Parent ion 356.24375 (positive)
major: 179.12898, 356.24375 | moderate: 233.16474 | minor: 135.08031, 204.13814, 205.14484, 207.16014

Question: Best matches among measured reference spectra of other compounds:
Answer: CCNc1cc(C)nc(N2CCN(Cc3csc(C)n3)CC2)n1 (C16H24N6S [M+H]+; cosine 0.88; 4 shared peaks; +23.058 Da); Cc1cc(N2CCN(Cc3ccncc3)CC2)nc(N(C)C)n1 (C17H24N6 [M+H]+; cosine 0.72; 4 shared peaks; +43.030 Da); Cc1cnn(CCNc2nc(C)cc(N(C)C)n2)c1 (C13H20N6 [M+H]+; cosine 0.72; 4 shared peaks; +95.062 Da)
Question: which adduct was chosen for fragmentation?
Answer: [M+H]+
Question: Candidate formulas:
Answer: C20H29N5O (-2.1 ppm), C17H35F2NO2S (+2.3 ppm), C12H31ClFN9 (-2.9 ppm); 10 CHNOPSFCl formulas within 5 ppm
Question: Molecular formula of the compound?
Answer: C20H29N5O
Question: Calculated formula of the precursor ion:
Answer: C20H30N5O+
Question: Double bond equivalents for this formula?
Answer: 9
Question: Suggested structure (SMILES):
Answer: COc1ccc(CCN2CCN(c3nc(C)cc(N(C)C)n3)CC2)cc1
Question: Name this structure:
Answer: 2-{4-[2-(4-methoxyphenyl)ethyl]piperazin-1-yl}-N,N,6-trimethylpyrimidin-4-amine
Question: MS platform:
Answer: Orbitrap ID-X
Question: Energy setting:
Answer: NCE 20
